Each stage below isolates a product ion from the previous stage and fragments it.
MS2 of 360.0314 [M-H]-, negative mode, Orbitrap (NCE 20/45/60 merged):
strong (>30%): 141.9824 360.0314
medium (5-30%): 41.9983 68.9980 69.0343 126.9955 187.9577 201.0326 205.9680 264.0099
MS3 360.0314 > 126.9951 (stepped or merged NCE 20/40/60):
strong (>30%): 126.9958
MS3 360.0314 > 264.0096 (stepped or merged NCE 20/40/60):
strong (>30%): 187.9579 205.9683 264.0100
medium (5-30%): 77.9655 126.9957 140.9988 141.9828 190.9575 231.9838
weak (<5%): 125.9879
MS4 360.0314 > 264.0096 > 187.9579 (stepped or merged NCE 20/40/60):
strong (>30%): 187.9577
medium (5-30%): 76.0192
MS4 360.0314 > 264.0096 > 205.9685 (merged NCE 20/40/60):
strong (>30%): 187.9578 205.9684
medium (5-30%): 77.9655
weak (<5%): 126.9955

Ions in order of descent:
C14H15ClNO6S- -(C8H11NO5S)-> C6H4ClO-
C14H15ClNO6S- -(C5H4O2)-> C9H11ClNO4S- -(C3H8O2)-> C6H3ClNO2S-
C14H15ClNO6S- -(C5H4O2)-> C9H11ClNO4S- -(C3H6O)-> C6H5ClNO3S-
FORMULA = C14H16ClNO6S
SMILES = COCCOc1ccc(Cl)cc1S(=O)(=O)NC(=O)C1=COCC1
